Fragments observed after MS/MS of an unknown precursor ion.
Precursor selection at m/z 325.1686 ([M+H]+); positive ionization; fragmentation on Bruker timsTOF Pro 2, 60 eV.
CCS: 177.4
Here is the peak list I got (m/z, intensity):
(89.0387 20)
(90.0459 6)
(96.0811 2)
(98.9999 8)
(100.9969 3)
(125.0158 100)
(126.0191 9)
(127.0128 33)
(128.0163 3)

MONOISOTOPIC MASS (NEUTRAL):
324.1605
Which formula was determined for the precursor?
C17H26ClN2O2+
Formula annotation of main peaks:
125.0158 C7H6Cl+; 89.0387 C7H5+
Annotation, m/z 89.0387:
C7H5+
Neutral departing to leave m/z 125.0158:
C10H20N2O2
Key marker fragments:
125.0158 = chlorobenzyl
MolecularFormula:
C17H25ClN2O2
Rings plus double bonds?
6
Notes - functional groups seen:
amide; tertiary amine; benzene ring; piperidine; aryl chloride
Write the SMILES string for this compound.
CCOCC(=O)NCC1CCN(Cc2ccccc2Cl)CC1
